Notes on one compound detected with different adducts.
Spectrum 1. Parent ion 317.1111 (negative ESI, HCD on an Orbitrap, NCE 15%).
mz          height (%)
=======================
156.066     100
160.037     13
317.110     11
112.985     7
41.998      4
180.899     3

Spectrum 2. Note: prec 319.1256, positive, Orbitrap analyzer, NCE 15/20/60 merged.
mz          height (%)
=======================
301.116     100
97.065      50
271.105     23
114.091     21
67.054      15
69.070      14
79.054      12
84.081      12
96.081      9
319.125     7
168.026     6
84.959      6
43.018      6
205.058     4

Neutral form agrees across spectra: 318.1184 from 317.1111 as [M-H]-, 318.1183 from 319.1256 as [M+H]+.
FORMULA	C14H17F3N2O3
FRAGMENTS	from the [M+H]+ precursor, 301.116 C14H16F3N2O2+, 271.105 C13H14F3N2O+, 114.091 C6H12NO+, 97.065 C6H9O+, 67.054 C5H7+
SMILES	O=C(NCC1(O)CCOCC1)Nc1ccccc1C(F)(F)F
